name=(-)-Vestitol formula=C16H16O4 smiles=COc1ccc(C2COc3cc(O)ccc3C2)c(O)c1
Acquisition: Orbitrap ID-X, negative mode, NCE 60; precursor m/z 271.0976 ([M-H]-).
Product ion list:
m/z=135.0448 | y=100 | ann=C8H7O2-; m/z=134.0371 | y=56 | ann=C8H6O2-; m/z=121.0291 | y=42 | ann=C7H5O2-; m/z=109.0292 | y=68 | ann=C6H5O2-; m/z=108.0214 | y=49 | ann=C6H4O2-; m/z=93.0342 | y=34 | ann=C6H5O-; m/z=91.0550 | y=100 | ann=C7H7-; m/z=65.0393 | y=36 | ann=C5H5-.
